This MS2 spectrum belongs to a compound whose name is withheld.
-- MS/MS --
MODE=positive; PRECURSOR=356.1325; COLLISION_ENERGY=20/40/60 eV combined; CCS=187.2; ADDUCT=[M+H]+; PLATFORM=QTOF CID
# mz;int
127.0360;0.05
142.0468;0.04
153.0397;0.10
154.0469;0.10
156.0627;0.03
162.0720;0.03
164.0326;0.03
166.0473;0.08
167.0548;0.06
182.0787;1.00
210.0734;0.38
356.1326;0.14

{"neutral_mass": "355.1245", "precursor_ion": "C18H16F2N5O+", "fragments": "210.0734 C11H10F2NO+; 182.0787 C10H10F2N+; 166.0473 C9H6F2N+; 154.0469 C8H6F2N+; 153.0397 C8H5F2N+", "formula": "C18H15F2N5O", "rdbe": "13", "groups": "amide, benzene ring, aryl fluoride", "smiles": "n1(C(C)C(=O)N2CCc3c(F)cc(F)cc32)nnc(-c2ccccc2)n1"}
